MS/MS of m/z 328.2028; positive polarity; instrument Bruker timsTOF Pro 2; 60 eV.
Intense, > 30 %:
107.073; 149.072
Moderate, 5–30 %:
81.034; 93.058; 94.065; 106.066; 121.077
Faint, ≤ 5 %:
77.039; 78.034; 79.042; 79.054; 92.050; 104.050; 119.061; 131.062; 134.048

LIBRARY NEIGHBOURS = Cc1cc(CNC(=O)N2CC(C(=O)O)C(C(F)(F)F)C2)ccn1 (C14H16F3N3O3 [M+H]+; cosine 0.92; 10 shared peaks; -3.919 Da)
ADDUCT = [M+H]+
FORMULA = C19H25N3O2
GROUPS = urea; pyridine; furan
NAME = 1-cyclohexyl-1-[(furan-3-yl)methyl]-3-[(3-methylpyridin-4-yl)methyl]urea
SMILES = Cc1cnccc1CNC(=O)N(Cc1ccoc1)C1CCCCC1
